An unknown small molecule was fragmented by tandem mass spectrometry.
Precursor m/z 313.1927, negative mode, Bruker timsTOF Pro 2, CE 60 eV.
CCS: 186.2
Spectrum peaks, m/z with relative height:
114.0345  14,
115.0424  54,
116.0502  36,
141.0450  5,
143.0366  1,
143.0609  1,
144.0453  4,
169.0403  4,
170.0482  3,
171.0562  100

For [M-H]- the neutral molecule weighs 313.1927 + 1.0073 = 314.2000.
The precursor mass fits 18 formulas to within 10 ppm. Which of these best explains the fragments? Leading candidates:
C11H28ClFN6O +0.8 ppm, 47%
C10H28FN6O2P +1.4 ppm, 47%
C19H26N2O2 +1.7 ppm, 100%
C9H24F2N8O2 +3.0 ppm, 47%
C14H27ClN6 +4.5 ppm, 50%
On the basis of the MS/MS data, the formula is C19H26N2O2 (+1.7 ppm; 8 rings and double bonds).
Taking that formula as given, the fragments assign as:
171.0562 C10H7N2O-, loss of C9H18O
141.0450 C9H5N2-, loss of C10H20O2
116.0502 C8H6N-, loss of C11H19NO2
115.0424 C8H5N-, loss of C11H20NO2
114.0345 C8H4N-, loss of C11H21NO2
Matched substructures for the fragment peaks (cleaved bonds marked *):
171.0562 *CNC(=O)c1ccc2cc[nH]c2c1
116.0502 *c1ccc2cc[nH]c2c1
115.0424 *c1ccc2cc[nH]c2c1
114.0345 *c1ccc2cc[nH]c2c1
The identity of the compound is COCCC1(CNC(=O)c2ccc3cc[nH]c3c2)CCCCC1, formula C19H26N2O2.
